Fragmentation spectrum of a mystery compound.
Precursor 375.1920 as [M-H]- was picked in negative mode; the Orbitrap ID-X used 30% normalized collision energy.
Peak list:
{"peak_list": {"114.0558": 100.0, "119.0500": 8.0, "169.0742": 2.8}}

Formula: C20H28N2O5
Groups: carboxylic acid, amide, alcohol, benzene ring, pyrrolidine
Smiles: O=C(O)C1CCCN1C(=O)C(C(C)C)N(C)C(=O)C(O)Cc1ccccc1
